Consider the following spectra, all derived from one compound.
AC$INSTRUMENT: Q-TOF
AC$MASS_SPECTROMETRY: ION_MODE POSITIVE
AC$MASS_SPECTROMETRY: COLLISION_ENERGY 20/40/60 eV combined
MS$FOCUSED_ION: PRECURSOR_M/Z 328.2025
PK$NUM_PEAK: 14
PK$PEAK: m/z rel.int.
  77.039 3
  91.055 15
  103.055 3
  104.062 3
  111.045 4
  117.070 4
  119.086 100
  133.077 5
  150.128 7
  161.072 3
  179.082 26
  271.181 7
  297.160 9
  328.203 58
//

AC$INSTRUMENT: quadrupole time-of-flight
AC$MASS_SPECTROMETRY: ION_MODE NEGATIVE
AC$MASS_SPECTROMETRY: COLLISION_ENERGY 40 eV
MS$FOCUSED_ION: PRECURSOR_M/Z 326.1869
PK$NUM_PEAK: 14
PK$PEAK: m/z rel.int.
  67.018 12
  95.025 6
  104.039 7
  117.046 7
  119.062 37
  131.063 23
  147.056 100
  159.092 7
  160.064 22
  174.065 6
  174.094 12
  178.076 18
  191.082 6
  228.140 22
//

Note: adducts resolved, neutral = 327.1952 from 328.2025 as [M+H]+, 327.1942 from 326.1869 as [M-H]-.
{"formula": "C19H25N3O2", "fragments": "from the [M+H]+ precursor, 297.160 C18H21N2O2+, 179.082 C9H11N2O2+, 150.128 C10H16N+, 119.086 C9H11+, 91.055 C7H7+", "smiles": "Cc1ccc(CN(C)C(=O)C2CCCOC2c2ncc[nH]2)cc1C"}
